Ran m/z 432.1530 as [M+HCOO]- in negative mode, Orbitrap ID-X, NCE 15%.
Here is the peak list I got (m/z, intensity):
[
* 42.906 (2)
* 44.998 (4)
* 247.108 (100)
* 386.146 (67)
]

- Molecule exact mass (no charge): 387.1543
- Identify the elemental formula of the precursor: C19H22N5O7-
- Major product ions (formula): 386.146 C18H20N5O5-, 247.108 C13H15N2O3-, 44.998 CHO2-
- Formula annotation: C18H21N5O5
- double_bond_equivalents: 11
- Contained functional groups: amide; urea; benzene ring; piperidine
- SMILES: Cc1noc(CNC(=O)N2CCC(C(=O)Nc3ccc4c(c3)OCO4)CC2)n1
